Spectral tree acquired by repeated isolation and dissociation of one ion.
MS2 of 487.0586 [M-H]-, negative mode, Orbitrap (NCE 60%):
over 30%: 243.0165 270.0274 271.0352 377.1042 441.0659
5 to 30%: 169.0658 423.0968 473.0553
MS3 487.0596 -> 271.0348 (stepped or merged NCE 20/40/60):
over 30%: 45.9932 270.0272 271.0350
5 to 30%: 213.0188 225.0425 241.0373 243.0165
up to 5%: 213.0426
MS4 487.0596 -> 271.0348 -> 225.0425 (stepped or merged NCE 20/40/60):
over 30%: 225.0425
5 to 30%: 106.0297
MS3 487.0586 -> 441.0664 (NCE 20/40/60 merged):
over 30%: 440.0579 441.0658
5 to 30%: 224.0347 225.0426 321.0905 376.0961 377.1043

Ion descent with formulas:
C25H15N2O7S- -(C12H8O2S)-> C13H7N2O5- -(NO2)-> C13H7NO3-
C25H15N2O7S- -(NO2)-> C25H15NO5S-
Which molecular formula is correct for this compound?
C25H16N2O7S
What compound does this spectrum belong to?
PGAM1-IN-2
Tentative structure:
O=c1c2cc([N+](=O)[O-])ccc2oc2cc(NS(=O)(=O)c3ccc(-c4ccccc4)cc3)cc(O)c12
